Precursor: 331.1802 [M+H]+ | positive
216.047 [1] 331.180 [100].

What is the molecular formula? C22H22N2O. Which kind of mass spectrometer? Orbitrap ID-X. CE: 20% (normalized).
